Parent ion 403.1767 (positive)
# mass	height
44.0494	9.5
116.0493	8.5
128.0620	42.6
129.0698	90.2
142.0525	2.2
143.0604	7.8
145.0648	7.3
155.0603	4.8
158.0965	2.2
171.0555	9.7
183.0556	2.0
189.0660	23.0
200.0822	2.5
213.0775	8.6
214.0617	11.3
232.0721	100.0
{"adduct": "[M+H]+", "formula": "C23H22N4O3", "fragments": "232.0721 C11H10N3O3+; 129.0698 C10H9+; 128.0620 C10H8+", "smiles": "NC(=O)c1cc(C(=O)N2CCOC3(CCc4ccccc43)C2)nn1-c1ccccc1", "instrument": "Orbitrap ID-X", "collision_energy": "NCE 60%"}
